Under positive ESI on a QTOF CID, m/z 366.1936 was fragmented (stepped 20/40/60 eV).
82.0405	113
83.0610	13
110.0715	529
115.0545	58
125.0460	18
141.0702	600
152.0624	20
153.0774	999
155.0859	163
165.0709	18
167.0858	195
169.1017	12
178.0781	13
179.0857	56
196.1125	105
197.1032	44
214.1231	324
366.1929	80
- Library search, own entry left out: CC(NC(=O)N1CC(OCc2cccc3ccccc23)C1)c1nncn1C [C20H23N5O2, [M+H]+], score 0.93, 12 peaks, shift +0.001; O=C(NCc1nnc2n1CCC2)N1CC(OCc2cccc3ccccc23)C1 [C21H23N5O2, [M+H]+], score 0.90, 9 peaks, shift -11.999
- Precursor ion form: [M+H]+
- Deduce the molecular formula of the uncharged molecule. C20H23N5O2
- Which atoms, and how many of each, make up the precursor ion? C20H24N5O2+
- Fragment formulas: 153.0774 C6H9N4O+; 141.0702 C11H9+; 110.0715 C5H8N3+
- Which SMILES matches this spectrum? CCn1cnnc1CNC(=O)N1CC(OCc2cccc3ccccc23)C1
